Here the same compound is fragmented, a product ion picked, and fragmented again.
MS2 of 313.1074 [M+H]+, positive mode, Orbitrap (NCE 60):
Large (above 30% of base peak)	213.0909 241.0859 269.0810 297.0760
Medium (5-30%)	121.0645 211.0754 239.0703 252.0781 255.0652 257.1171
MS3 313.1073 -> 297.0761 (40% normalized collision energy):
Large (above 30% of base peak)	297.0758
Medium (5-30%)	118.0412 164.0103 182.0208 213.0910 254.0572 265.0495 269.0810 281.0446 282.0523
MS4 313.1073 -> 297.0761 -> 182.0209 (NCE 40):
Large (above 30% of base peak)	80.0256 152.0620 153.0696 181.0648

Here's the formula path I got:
C18H17O5+ -(CH4)-> C17H13O5+
Write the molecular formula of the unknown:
C18H16O5
To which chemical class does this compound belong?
Isoflavonoids
Name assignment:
4',6,7-Trimethoxyisoflavone
Annotation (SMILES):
COc1ccc(-c2coc3cc(OC)c(OC)cc3c2=O)cc1
